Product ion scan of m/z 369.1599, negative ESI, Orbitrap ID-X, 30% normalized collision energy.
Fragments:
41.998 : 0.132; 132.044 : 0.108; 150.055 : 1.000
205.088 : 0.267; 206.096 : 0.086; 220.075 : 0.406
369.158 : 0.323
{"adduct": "[M-H]-", "formula": "C24H22N2O2", "smiles": "COc1cccc(C(=O)NCC(c2ccccc2)c2c[nH]c3ccccc23)c1"}
